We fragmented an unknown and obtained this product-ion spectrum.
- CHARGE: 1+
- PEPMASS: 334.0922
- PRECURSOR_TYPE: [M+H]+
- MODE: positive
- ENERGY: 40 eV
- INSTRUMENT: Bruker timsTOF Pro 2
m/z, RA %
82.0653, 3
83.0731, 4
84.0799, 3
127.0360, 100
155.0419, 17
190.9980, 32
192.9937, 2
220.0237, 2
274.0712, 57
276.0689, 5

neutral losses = C2H4O2 (acetic acid) to 274.0712
formula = C14H17F2NO4S
rdbe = 6
groups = carboxylic acid, sulfonamide, benzene ring, piperidine
smiles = O=C(O)CC1CCCCN1S(=O)(=O)c1cccc(C(F)F)c1
